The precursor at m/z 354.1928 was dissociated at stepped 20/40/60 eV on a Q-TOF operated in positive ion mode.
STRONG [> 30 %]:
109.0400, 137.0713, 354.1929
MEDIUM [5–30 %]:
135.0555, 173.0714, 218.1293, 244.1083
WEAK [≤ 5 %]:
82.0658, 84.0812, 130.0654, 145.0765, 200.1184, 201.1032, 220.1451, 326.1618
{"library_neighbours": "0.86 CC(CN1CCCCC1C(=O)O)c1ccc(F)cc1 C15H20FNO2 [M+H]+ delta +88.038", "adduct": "[M+H]+", "candidate_formulas": "C19H23N5O2 (+1.0 ppm), C11H27N7O4S (+2.8 ppm), C15H31NO6S (-4.8 ppm); 34 CHNOPSFCl formulas within 10 ppm", "formula": "C19H23N5O2", "smiles": "CCn1nc(C)cc1C(=O)N1CCC(n2c(=O)[nH]c3ccccc32)CC1"}
